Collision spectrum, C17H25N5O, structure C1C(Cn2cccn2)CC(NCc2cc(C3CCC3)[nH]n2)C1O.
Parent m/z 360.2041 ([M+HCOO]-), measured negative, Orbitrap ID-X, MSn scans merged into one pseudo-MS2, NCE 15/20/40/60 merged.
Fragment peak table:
{314.199, 100.0%} <C17H24N5O->, {67.030, 60.9%} <C3H3N2->, {44.998, 59.1%}, {286.167, 37.3%} <C15H20N5O->, {93.046, 36.8%} <C5H5N2->, {107.061, 21.8%} <C6H7N2->, {121.077, 19.5%} <C7H9N2->, {122.072, 11.3%} <C6H8N3->, {106.054, 7.3%} <C6H6N2->, {150.104, 6.6%} <C8H12N3->, {135.093, 5.9%} <C8H11N2->, {40.019, 4.9%} <C2H2N->
